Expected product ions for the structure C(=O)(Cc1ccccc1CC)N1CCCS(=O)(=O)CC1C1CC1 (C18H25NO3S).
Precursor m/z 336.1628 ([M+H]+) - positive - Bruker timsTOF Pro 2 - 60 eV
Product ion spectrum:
**above 30% of base peak** 91.0546 [C7H7+], 117.0705 [C9H9+], 119.0860 [C9H11+]
**5-30%** 77.0387 [C6H5+], 79.0547 [C6H7+], 93.0710 [C7H9+], 103.0547 [C8H7+], 104.0625 [C8H8+], 115.0546 [C9H7+]
**below 5%** 65.0394 [C5H5+], 78.0465 [C6H6+], 97.0108 [C5H5S+], 173.0631 [C8H13O2S+]
